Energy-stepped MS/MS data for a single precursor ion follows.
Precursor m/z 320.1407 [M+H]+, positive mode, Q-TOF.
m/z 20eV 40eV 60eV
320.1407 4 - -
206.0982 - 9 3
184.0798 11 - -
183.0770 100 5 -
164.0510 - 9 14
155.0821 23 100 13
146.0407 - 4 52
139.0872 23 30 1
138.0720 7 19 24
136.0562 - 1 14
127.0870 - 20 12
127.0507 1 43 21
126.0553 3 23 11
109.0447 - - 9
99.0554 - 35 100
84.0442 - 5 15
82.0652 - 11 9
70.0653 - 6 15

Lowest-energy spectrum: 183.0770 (C8H11N2O3+) on top. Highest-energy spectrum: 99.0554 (C4H7N2O+) on top.
{"fragments": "183.0770 C8H11N2O3+, 164.0510 C9H7FNO+, 146.0407 C9H5FN+, 138.0720 C8H9FN+, 136.0562 C8H7FN+, 127.0870 C6H11N2O+, 127.0507 C5H7N2O2+, 126.0553 C6H8NO2+", "formula": "C16H18FN3O3", "smiles": "C(=O)(CCCN1C(=O)CN(C)C1=O)N1CCc2cccc(F)c21"}
